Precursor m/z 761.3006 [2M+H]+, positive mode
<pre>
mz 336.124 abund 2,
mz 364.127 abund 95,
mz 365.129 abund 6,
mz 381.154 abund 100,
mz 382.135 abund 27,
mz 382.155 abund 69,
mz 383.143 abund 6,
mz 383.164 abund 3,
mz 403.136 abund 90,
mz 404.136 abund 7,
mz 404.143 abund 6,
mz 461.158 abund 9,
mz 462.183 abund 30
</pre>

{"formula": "C18H19F3N4O2", "fragments": "381.154 C18H20F3N4O2+, 364.127 C18H17F3N3O2+", "smiles": "NC(=O)c1ccn(-c2ccc(NC(=O)C3CCC(C(F)(F)F)CC3)cc2)n1", "instrument": "Bruker timsTOF Pro 2", "collision_energy": "40 eV", "ccs": "269.9"}
